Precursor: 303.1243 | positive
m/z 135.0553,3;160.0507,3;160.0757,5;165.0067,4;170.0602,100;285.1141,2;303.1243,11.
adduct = [M+H]+
formula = C18H14N4O
groups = amide; benzene ring; imidazole
smiles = O=C(Nc1nc2ccccc2[nH]1)c1cccc(-n2cccc2)c1
name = MKI-1
instrument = Orbitrap ID-X
collision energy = NCE 30
